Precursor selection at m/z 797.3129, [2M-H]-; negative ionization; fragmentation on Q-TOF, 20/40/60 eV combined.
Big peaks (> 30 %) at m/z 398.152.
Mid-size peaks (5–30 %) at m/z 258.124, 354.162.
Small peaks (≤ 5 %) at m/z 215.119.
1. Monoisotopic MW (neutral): 399.1594
2. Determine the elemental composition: C21H22FN3O4
3. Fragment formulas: 398.152 C21H21FN3O4-; 258.124 C14H16N3O2-
4. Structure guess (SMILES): O=C(CN1CCC(NC(=O)c2ccc(C(=O)O)cc2F)CC1)Nc1ccccc1
5. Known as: 3-fluoro-4-({1-[(phenylcarbamoyl)methyl]piperidin-4-yl}carbamoyl)benzoic acid
